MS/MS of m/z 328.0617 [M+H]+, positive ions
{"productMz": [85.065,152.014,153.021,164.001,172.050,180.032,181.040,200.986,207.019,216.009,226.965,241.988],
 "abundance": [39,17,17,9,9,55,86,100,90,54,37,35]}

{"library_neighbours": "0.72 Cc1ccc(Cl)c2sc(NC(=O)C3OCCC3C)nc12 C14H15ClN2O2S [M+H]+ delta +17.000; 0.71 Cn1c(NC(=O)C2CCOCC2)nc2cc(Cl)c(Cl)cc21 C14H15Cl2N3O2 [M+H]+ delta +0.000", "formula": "C14H15Cl2N3O2", "smiles": "CC1CCOC1C(=O)Nc1nc2cc(Cl)c(Cl)cc2n1C", "instrument": "Bruker timsTOF Pro 2", "collision_energy": "60 eV", "ccs": "174.5"}
